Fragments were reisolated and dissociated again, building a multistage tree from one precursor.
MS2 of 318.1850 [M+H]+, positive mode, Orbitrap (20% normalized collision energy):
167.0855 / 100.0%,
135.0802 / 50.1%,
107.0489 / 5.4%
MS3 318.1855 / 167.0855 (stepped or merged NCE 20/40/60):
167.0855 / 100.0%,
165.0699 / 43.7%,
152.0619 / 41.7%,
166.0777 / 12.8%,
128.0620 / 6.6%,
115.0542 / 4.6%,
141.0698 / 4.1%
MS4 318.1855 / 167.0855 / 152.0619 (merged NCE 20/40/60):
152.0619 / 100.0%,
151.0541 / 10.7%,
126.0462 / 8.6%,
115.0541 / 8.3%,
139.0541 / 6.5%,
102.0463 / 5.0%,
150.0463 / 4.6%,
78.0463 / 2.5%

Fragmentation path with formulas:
C22H24NO+, minus C9H13NO gives C13H11+, minus CH3 gives C12H8+
Formula	C22H23NO
Smiles	CCOc1ccc(CNC(c2ccccc2)c2ccccc2)cc1
Name	N-benzhydryl-N-(4-ethoxybenzyl)amine
